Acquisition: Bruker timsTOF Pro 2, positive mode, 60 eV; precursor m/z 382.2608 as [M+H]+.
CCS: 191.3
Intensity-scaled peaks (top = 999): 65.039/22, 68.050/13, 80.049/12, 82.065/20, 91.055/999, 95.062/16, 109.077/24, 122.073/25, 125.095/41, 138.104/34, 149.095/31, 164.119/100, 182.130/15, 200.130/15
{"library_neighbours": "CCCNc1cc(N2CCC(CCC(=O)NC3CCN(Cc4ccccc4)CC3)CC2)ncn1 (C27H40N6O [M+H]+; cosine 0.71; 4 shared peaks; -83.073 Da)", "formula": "C22H31N5O", "fragments": "164.119 C9H14N3+, 125.095 C8H13O+, 91.055 C7H7+", "smiles": "C1(C(=O)NC2CCc3nnc(C(C)C)n3C2)CCN(Cc2ccccc2)CC1"}
